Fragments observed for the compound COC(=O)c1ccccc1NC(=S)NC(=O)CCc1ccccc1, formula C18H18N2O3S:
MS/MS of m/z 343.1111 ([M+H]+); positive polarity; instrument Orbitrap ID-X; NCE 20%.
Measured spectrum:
105.070: 266 "C8H9+", 120.044: 1000 "C7H6NO+", 133.065: 170 "C9H9O+", 150.091: 537 "C9H12NO+", 152.071: 947 "C8H10NO2+", 162.001: 187 "C8H4NOS+", 179.028: 333 "C8H7N2OS+", 194.027: 56 "C9H8NO2S+", 201.102: 23, 211.054: 82 "C9H11N2O2S+", 252.102: 39, 311.086: 74 "C17H15N2O2S+"
